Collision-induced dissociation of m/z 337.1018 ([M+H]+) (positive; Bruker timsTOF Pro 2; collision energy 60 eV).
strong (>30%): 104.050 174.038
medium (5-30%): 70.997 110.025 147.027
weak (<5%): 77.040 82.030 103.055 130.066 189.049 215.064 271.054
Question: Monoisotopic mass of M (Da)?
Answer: 336.0932
Question: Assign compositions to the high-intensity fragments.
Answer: 174.038 C10H8NS+; 110.025 C5H4NO2+; 104.050 C7H6N+; 82.030 C4H4NO+
Question: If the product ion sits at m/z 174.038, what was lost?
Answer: C9H9NO2
Question: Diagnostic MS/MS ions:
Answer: 77.040 = phenyl
Question: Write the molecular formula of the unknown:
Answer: C19H16N2O2S
Question: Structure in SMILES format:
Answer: O=C1C2C3C=CC(C3)C2C(=O)N1Cc1csc(-c2ccccc2)n1
Question: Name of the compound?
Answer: (1R,2R,6S,7S)-4-[(2-phenyl-1,3-thiazol-4-yl)methyl]-4-azatricyclo[5.2.1.0,2,6]dec-8-ene-3,5-dione
